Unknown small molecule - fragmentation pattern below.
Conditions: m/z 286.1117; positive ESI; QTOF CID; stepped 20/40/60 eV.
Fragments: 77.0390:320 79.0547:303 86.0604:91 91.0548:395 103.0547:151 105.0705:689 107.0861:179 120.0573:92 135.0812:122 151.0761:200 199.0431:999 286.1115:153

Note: [M+H]+ assumed; M = 286.1117 - 1.0073 = 285.1044 Da.
Taking C13H19NO4S from the 25 candidates at 10 ppm (+3.3 ppm error, RDBE 5).
Explaining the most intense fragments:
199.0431 C9H11O3S+, loss of morpholine (C4H9NO)
135.0812 C9H11O+, loss of C4H9NO3S
107.0861 C8H11+, loss of C5H9NO4S
105.0705 C8H9+, loss of C5H11NO4S
103.0547 C8H7+, loss of C5H13NO4S
91.0548 C7H7+, loss of C6H13NO4S
77.0390 C6H5+, loss of C7H15NO4S; phenyl
Each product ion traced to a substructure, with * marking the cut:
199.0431 *S(=O)(=O)c1cc(C)c(C)cc1OC
135.0812 *c1cc(C)c(C)cc1OC
107.0861 *c1cc(C)c(C)cc1*
105.0705 *c1cc(C)c(C)cc1*
Match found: C13H19NO4S / c1(S(=O)(=O)N2CCOCC2)cc(C)c(C)cc1OC
